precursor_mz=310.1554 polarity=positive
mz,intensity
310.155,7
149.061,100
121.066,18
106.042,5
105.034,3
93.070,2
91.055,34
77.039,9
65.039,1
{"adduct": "[M+H]+", "candidate_formulas": "C18H19N3O2 (+1.3 ppm), C12H25Cl2N5 (-1.9 ppm), C10H24ClN7S (-6.9 ppm), C11H24FN5S2 (+7.8 ppm); 27 CHNOPSFCl formulas within 10 ppm", "formula": "C18H19N3O2", "fragments": "149.061 C9H9O2+, 121.066 C8H9O+, 91.055 C7H7+, 77.039 C6H5+", "smiles": "C(CC#N)N(Cc1ccccn1)C(=O)c1ccc(C)c(OC)c1", "instrument": "Bruker timsTOF Pro 2", "collision_energy": "stepped 20/40/60 eV", "ccs": "174.0"}
